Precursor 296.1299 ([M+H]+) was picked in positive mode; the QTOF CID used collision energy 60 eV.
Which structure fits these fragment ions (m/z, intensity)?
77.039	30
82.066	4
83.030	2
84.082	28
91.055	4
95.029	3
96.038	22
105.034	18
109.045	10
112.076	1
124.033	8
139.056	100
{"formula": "C15H18FNO4", "smiles": "COc1ccc(CC(=O)N2CCC(C)(C(=O)O)C2)cc1F"}
